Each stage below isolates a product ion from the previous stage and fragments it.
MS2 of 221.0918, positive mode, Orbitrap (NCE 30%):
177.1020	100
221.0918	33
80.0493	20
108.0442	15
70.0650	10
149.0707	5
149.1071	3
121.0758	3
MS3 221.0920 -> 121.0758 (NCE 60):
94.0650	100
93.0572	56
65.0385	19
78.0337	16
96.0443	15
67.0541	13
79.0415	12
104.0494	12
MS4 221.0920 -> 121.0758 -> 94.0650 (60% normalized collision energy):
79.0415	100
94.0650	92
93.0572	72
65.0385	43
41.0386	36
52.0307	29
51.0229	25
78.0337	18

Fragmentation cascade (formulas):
C11H13N2O3+ -(C4H4O3)-> C7H9N2+ -(CHN)-> C6H8N+
Q: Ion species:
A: [M+H]+
Q: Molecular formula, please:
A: C11H12N2O3
Q: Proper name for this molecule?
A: 1-(pyridine-4-carbonyl)pyrrolidine-2-carboxylic acid
Q: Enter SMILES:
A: O=C(c1ccncc1)N1CCCC1C(=O)O
